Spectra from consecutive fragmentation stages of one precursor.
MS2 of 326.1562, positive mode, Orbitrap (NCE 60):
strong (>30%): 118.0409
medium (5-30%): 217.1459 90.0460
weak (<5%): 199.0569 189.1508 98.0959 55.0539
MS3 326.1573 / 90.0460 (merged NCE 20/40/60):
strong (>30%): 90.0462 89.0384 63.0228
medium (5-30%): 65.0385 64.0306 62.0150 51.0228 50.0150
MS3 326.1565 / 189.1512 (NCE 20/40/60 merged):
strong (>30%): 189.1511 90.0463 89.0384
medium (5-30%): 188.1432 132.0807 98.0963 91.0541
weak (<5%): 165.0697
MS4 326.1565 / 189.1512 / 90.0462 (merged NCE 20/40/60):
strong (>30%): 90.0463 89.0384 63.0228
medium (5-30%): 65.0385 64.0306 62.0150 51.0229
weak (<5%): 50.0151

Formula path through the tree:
C20H24NOS+, minus C13H18NOS gives C7H6+
C20H24NOS+, minus C7H5OS gives C13H19N+, minus C6H13N gives C7H6+
What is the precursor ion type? [M+H]+. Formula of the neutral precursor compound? C20H23NOS. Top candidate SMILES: O=C(c1ccc(CSc2ccccc2)cc1)N1CCCCCC1.
